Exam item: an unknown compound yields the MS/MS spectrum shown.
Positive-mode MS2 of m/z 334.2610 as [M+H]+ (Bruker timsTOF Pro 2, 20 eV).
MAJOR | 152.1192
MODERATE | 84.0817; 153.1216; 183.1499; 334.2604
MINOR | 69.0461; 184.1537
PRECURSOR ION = C18H32N5O+
FRAGMENTS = 183.1499 C10H19N2O+; 152.1192 C8H14N3+; 84.0817 C5H10N+; 69.0461 C3H5N2+
DIAGNOSTIC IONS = 84.0817 = tetrahydropyridinium (piperidine type)
FORMULA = C18H31N5O
SMILES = CC1(C)CC(NC(=O)N2CCCCC2c2ncc[nH]2)CC(C)(C)N1
NAME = 2-(1H-imidazol-2-yl)-N-(2,2,6,6-tetramethylpiperidin-4-yl)piperidine-1-carboxamide
